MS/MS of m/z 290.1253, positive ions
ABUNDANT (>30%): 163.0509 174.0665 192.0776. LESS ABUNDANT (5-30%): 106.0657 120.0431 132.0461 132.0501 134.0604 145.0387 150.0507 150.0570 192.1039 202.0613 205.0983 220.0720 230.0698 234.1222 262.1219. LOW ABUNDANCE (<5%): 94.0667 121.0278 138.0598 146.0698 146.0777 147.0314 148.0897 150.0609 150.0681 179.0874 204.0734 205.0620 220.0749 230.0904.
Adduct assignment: [M+H]+
Neutral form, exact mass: 289.1175
Identify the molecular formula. C13H15N5O3
Elemental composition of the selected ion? C13H16N5O3+
Major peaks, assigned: 134.0604 C8H8NO+; 120.0431 C7H6NO+; 106.0657 C7H8N+
Which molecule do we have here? propyl 4-[2-(1H-1,2,3,4-tetrazol-1-yl)acetamido]benzoate
Output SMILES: CCCOC(=O)c1ccc(NC(=O)Cn2cnnn2)cc1
Which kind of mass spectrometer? Bruker timsTOF Pro 2
Energy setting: 20 eV
Collision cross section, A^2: 181.6
